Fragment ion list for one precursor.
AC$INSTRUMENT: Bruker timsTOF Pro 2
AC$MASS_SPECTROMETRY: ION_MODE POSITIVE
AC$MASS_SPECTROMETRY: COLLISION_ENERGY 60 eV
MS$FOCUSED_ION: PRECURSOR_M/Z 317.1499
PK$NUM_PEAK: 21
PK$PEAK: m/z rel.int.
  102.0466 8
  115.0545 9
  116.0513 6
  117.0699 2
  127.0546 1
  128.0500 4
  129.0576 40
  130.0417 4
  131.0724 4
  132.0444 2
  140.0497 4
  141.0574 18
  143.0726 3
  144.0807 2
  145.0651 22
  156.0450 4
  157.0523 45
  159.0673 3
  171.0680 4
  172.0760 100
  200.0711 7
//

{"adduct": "[M+H]+", "neutral_mass": "316.1423", "precursor_ion": "C17H21N2O4+", "fragments": "200.0711 C12H10NO2+, 172.0760 C11H10NO+, 157.0523 C10H7NO+, 141.0574 C10H7N+, 129.0576 C9H7N+", "formula": "C17H20N2O4", "rdbe": "9", "smiles": "COc1ccc2cc(C(=O)NC(C(=O)O)C(C)C)c(C)nc2c1", "name": "(2R)-2-[(7-methoxy-2-methylquinolin-3-yl)formamido]-3-methylbutanoic acid"}
